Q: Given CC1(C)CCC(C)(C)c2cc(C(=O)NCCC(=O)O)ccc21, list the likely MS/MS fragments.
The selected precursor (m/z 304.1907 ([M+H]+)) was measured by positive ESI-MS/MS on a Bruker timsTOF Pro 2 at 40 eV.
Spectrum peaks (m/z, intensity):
1) 215.1437 (1.000) "C15H19O+"
2) 200.1203 (0.082) "C14H16O+"
3) 172.1252 (0.080) "C13H16+"
4) 131.0860 (0.079) "C10H11+"
5) 145.1017 (0.078) "C11H13+"
6) 159.1168 (0.027) "C12H15+"
7) 187.1481 (0.026) "C14H19+"
Collision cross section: 181.4
